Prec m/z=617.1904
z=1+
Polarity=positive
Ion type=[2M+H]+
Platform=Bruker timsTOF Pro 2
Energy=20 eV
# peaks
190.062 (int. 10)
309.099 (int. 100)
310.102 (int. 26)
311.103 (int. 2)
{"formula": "C16H12N4O3", "smiles": "N#Cc1cccc(OCc2ccoc2C(=O)Nc2cn[nH]c2)c1"}
